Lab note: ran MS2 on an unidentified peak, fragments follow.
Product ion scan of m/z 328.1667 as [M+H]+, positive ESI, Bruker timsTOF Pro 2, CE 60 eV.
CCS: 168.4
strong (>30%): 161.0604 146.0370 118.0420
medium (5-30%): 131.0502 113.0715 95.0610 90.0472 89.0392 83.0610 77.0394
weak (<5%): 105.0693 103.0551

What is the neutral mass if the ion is [M+H]+? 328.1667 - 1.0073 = 327.1594 Da.
Within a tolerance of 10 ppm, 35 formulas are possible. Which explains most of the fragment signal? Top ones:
C15H22FN3O4 0.0 ppm, 100%
C11H21N9OS +1.4 ppm, 100%
C18H21N3O3 +3.5 ppm, 100%
C13H22ClN7O +6.1 ppm, 100%
C12H22N7O2P +6.6 ppm, 100%
Coverage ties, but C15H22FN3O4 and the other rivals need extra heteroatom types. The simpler C18H21N3O3 is right (+3.5 ppm; RDBE 10).
Assign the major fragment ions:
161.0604 C10H9O2+, loss of C8H13N3O
131.0502 C9H7O+, loss of C9H15N3O2
118.0420 C6H4N3+, loss of C12H18O3
113.0715 C5H9N2O+, loss of C13H13NO2
95.0610 C5H7N2+, loss of C13H15NO3
90.0472 C7H6+, loss of C11H16N3O3
89.0392 C7H5+, loss of C11H17N3O3
83.0610 C4H7N2+, loss of C14H15NO3
77.0394 C6H5+, loss of C12H17N3O3; phenyl
For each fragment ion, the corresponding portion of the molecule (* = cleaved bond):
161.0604 *Cc1cc2cc(OC)ccc2o1
131.0502 *Cc1cc2cc(*)ccc2o1
113.0715 *OC(*)c1ccnn1C
95.0610 *C(*)c1ccnn1C
We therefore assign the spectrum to Cn1nccc1C1OCCC1NCc1cc2cc(OC)ccc2o1, a compound of formula C18H21N3O3.
